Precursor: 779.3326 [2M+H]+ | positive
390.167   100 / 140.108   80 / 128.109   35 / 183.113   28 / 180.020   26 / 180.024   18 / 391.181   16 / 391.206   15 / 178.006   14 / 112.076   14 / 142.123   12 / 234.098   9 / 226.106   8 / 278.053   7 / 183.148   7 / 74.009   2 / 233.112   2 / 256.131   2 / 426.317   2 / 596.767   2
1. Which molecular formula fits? C19H24ClN5O2
2. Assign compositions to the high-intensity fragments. 183.113 C9H15N2O2+, 180.020 C10H2N3O+, 142.123 C8H16NO+, 140.108 C8H14NO+, 112.076 C6H10NO+
3. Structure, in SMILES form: CC1CN(C2CCN(C(=O)c3cn(-c4cccc(Cl)c4)nn3)CC2)CCO1
4. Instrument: Bruker timsTOF Pro 2
5. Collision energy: 60 eV
6. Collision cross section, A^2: 274.0
